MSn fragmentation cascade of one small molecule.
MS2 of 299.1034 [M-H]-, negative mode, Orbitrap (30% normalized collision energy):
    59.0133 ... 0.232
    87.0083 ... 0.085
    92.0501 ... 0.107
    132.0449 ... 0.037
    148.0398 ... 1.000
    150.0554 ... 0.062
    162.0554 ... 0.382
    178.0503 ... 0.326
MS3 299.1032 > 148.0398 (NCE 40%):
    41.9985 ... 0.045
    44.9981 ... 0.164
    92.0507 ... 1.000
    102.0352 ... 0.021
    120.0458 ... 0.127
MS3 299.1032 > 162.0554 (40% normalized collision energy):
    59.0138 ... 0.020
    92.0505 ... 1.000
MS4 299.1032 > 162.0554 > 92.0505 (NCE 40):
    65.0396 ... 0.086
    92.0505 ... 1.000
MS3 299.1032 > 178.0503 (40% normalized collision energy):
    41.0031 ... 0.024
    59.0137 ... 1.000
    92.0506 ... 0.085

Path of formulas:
C16H15N2O4- -(C8H9NO2)-> C8H6NO2-
C16H15N2O4- -(C7H7NO2)-> C9H8NO2- -(C3H2O2)-> C6H6N-
C16H15N2O4- -(C7H7NO)-> C9H8NO3-
Provide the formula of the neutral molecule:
C16H16N2O4
What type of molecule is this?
Benzene and substituted derivatives
In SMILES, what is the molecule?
O=C(Nc1ccccc1)C(O)C(O)C(=O)Nc1ccccc1
What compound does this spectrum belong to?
2,3-dihydroxy-N,N'-diphenylbutanediamide
